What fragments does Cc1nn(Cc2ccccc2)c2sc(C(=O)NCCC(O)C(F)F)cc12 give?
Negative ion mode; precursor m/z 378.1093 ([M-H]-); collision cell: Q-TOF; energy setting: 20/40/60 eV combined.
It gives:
peaks = {93.017: (55, "C3H3F2O-"), 94.984: 6, 105.017: (10, "C4H3F2O-"), 135.003: (5, "C6H3N2S-"), 136.010: (78, "C6H4N2S-"), 150.038: (20, "C5H6F2NO2-"), 227.065: (43, "C13H11N2S-"), 310.102: (2, "C17H16N3OS-"), 320.087: 11, 338.098: (38, "C18H16N3O2S-"), 358.102: (2, "C18H17FN3O2S-"), 378.110: (100, "C18H18F2N3O2S-")}
CCS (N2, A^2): 195.5
